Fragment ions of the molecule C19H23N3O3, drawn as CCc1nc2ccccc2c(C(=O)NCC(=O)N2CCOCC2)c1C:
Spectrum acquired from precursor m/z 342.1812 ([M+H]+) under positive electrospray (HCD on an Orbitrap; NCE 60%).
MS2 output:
227.1181 21
198.0914 100
186.0913 2
171.1043 39
170.0965 28
168.0810 2
155.0728 3
